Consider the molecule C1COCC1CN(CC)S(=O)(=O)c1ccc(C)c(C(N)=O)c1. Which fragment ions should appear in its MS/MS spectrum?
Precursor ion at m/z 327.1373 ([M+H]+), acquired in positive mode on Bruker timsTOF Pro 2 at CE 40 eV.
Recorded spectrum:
[(119.049,100) = C8H7O+,(83.049,33) = C5H7O+,(183.012,32) = C8H7O3S+,(134.061,32) = C8H8NO+,(135.044,24),(91.054,24) = C7H7+,(117.034,23) = C8H5O+,(106.065,23) = C7H8N+,(134.037,9),(240.071,9) = C11H14NO3S+,(98.097,8) = C6H12N+,(85.065,7) = C5H9O+]
CCS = 170.1
